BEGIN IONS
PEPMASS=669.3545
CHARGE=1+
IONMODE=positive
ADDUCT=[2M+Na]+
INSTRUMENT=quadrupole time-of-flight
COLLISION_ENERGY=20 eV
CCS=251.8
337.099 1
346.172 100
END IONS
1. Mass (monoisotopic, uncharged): 323.1821
2. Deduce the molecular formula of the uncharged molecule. C14H24F3N3O2
3. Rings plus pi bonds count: 3
